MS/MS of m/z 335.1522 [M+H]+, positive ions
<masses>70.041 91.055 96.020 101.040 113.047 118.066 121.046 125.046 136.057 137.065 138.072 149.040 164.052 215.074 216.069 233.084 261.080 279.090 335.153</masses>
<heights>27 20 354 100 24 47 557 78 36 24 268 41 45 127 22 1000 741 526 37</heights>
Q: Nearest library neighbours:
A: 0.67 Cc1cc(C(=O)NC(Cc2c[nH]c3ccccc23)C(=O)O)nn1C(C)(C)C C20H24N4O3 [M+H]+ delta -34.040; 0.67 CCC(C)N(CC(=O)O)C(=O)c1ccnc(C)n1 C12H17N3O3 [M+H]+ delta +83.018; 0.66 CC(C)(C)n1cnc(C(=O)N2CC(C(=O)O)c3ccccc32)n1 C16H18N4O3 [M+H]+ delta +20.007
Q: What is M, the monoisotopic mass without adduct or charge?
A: 334.1441
Q: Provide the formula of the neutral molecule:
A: C16H19FN4O3
Q: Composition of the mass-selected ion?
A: C16H20FN4O3+
Q: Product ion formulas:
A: 261.080 C12H10FN4O2+, 233.084 C11H10FN4O+, 121.046 C8H6F+
Q: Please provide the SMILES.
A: CC(C)(C)n1cnc(C(=O)NCC(C(=O)O)c2ccc(F)cc2)n1
Q: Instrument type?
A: Bruker timsTOF Pro 2
Q: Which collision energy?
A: 20/40/60 eV combined
Q: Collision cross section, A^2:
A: 179.7
